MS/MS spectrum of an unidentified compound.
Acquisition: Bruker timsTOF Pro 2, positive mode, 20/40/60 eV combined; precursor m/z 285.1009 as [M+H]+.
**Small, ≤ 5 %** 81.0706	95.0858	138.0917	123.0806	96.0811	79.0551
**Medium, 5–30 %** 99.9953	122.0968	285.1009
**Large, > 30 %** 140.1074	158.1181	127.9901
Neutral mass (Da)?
284.0928
Ion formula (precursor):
C13H18ClN2O3+
Major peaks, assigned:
158.1181 C8H16NO2+, 140.1074 C8H14NO+, 127.9901 C5H3ClNO+, 122.0968 C8H12N+, 99.9953 C4H3ClN+, 95.0858 C7H11+, 81.0706 C6H9+
Formula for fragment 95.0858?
C7H11+
Q: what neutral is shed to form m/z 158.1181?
C5H2ClNO
Formula:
C13H17ClN2O3
How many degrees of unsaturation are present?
6
Structural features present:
carboxylic acid; amide; piperidine; aryl chloride
Tentative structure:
O=C(O)CCC1CCCCN1C(=O)c1cc(Cl)c[nH]1
